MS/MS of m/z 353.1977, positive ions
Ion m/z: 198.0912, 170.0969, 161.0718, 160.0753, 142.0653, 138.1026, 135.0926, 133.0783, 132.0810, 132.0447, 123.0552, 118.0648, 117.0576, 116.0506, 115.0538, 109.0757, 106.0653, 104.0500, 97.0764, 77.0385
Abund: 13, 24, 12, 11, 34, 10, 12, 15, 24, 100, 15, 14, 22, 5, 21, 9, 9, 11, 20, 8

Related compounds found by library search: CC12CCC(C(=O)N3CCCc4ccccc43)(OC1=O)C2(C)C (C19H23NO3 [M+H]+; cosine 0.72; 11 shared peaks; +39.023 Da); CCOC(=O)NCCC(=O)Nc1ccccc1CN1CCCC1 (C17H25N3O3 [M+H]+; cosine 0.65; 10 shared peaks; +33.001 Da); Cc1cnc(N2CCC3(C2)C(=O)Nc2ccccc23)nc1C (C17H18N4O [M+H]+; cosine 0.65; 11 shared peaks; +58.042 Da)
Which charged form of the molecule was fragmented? [M+H]+
Which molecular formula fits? C20H24N4O2
Write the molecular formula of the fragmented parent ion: C20H25N4O2+
SMILES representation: Cc1c(C2C(C(=O)N3CCCc4ccccc43)CC(=O)N2C)cnn1C
What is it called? (4S,5S)-5-(1,5-dimethyl-1H-pyrazol-4-yl)-1-methyl-4-(1,2,3,4-tetrahydroquinoline-1-carbonyl)pyrrolidin-2-one
Instrument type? Bruker timsTOF Pro 2
Energy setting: 60 eV
CCS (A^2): 192.2
